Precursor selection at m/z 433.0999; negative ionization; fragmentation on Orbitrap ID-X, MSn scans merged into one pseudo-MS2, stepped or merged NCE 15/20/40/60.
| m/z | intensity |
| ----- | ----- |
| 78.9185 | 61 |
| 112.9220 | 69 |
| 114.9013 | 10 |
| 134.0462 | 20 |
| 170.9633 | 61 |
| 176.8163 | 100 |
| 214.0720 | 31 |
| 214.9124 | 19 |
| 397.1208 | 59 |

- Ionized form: [M+Cl]-
- Molecular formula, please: C19H16F2N6O2
- What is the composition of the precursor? C19H16ClF2N6O2-
- Proposed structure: O=C(NCCn1ncc2c(NCc3ccco3)ncnc21)c1ccc(F)cc1F
